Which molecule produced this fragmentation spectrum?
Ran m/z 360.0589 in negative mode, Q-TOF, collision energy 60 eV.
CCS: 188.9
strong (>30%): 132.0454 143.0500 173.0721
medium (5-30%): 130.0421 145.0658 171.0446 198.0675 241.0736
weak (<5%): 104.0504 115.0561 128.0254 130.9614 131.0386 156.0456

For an [M-H]- ion, the uncharged species has mass 360.0589 + 1.0073 = 361.0662 Da.
formula_candidates=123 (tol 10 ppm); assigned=C15H15N5O2S2; error=-1.5 ppm; rdbe=11
Assign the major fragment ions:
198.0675 C11H8N3O-, loss of C4H6N2OS2
173.0721 C10H9N2O-, loss of C5H5N3OS2
The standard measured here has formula C15H15N5O2S2 and structure c1c(-c2cc(C)ccc2O)n[nH]c1C(=O)Nc1nnc(SCC)s1.
